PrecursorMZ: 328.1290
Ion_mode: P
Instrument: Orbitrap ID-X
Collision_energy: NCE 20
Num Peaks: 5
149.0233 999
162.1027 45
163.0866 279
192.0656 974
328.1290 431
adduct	[M+H]+
formula	C17H17N3O4
smiles	O=C(NCCn1nc(C2CC2)ccc1=O)c1ccc2c(c1)OCO2
